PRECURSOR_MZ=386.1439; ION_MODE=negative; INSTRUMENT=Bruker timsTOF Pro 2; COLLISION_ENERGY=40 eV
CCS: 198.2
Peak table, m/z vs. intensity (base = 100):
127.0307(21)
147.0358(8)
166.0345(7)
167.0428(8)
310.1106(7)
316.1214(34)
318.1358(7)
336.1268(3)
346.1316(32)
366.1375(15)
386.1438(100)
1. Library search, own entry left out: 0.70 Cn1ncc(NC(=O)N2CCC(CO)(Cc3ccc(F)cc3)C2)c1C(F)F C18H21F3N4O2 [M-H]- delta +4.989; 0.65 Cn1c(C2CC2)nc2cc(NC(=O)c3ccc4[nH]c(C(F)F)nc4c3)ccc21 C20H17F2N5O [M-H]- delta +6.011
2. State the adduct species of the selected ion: [M-H]-
3. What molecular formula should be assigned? C19H19F2N5O2
4. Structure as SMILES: O=C(NCc1cccc(N2CCOCC2)n1)c1ccc2[nH]c(C(F)F)nc2c1
